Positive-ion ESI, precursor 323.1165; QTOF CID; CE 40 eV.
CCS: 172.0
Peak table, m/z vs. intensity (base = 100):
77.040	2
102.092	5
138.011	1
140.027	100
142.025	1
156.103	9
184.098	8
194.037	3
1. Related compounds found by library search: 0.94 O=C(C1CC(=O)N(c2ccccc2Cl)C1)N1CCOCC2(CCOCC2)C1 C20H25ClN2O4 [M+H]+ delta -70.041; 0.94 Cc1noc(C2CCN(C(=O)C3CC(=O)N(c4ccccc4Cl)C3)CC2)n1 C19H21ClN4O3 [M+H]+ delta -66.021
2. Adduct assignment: [M+H]+
3. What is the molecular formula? C16H19ClN2O3
4. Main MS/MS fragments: 194.037 C10H9ClNO+, 184.098 C9H14NO3+, 156.103 C8H14NO2+, 140.027 C7H7ClN+, 102.092 C5H12NO+
5. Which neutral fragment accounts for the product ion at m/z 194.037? C6H11NO2
6. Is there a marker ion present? 77.040 = phenyl
7. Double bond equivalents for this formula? 8
8. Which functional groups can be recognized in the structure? amide, lactam, benzene ring, aryl chloride
9. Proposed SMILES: O=C(C1CC(=O)N(c2ccccc2Cl)C1)N1CCCOCC1
